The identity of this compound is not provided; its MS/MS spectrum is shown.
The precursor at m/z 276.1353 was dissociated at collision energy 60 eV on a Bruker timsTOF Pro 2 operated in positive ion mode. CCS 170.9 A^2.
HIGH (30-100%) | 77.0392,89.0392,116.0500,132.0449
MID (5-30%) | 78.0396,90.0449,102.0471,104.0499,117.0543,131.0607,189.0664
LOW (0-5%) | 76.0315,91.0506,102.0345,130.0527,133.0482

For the [M+H]+ case the neutral comes to 276.1353 - 1.0073 = 275.1280 Da.
A 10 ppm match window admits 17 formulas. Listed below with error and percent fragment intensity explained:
C14H17N3O3 +3.8 ppm, 85%
C12H14FN7 -5.3 ppm, 70%
C8H18N7O2P +7.5 ppm, 38%
For C14H17N3O3, m/z 189.0664 corresponds to C10H9N2O2+; C12H14FN7 offers no such fragment.
C14H17N3O3 explains the most fragment signal, so it is taken as the formula (+3.8 ppm, 8 rings plus double bonds).
Subformula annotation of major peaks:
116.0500 C8H6N+, loss of C6H12N2O3
104.0499 C7H6N+, loss of C7H12N2O3
102.0471 C8H6+, loss of C6H12N3O3
89.0392 C7H5+, loss of C7H13N3O3
77.0392 C6H5+, loss of C8H13N3O3; phenyl
Assigned: (3-{3-[(morpholin-4-yl)methyl]phenyl}-1,2,4-oxadiazol-5-yl)methanol / C14H17N3O3 / OCc1nc(-c2cccc(CN3CCOCC3)c2)no1
